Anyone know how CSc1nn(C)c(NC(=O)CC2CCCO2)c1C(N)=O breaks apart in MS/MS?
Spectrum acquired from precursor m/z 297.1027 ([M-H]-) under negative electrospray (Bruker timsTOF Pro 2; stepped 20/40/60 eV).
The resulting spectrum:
strong (>30%): 139.063 185.050 251.115 297.103
medium (5-30%): 111.044 121.051 279.092
weak (<5%): 79.031 81.033 127.021 154.007 179.003 233.103
CCS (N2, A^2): 174.0
